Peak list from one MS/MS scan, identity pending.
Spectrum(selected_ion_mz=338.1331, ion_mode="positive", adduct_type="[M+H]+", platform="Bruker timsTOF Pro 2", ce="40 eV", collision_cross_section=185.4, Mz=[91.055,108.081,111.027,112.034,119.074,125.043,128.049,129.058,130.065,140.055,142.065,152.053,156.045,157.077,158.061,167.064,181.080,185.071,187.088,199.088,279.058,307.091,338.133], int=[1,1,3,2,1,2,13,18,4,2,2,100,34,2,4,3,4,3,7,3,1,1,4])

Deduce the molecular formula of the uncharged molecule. C19H19N3OS. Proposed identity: N-methyl-N-[(4,5,6,7-tetrahydro-1,3-benzothiazol-2-yl)methyl]quinoline-6-carboxamide. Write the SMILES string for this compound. CN(Cc1nc2c(s1)CCCC2)C(=O)c1ccc2ncccc2c1.
